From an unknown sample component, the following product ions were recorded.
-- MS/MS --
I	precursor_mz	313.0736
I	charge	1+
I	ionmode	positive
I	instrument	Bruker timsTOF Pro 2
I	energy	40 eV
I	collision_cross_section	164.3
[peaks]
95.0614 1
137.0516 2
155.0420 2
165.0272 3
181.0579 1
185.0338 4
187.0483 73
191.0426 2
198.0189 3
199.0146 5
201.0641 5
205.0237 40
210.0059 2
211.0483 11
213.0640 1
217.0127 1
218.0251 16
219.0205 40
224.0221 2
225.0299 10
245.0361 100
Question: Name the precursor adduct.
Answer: [M+H]+
Question: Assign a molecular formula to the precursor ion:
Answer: C13H12F3N4S+
Question: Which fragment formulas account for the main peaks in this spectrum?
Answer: 245.0361 C10H8F3N2S+, 219.0205 C8H6F3N2S+, 218.0251 C9H7F3NS+, 205.0237 C10H6FN2S+, 187.0483 C8H6F3N2+
Question: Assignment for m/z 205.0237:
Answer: C10H6FN2S+
Question: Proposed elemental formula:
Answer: C13H11F3N4S
Question: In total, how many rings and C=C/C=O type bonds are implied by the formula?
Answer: 9
Question: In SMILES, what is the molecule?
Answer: Cc1cc(C(F)(F)F)c(C#N)c(SCCn2cccn2)n1
Question: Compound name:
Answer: 6-methyl-2-{[2-(1H-pyrazol-1-yl)ethyl]sulfanyl}-4-(trifluoromethyl)pyridine-3-carbonitrile
